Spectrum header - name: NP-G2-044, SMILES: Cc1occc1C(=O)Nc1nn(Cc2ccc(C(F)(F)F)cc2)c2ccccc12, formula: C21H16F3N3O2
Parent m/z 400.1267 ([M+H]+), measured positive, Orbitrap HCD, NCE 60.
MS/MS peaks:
strong, over 30%: 109.028
medium, 5 to 30%: 159.042
weak, up to 5%: 83.049, 130.040, 133.063
